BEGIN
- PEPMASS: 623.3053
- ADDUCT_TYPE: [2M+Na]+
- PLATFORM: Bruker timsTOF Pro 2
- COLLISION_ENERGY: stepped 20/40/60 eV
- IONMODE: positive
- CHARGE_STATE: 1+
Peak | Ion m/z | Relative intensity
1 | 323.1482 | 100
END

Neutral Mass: 300.1586
Formula: C16H20N4O2
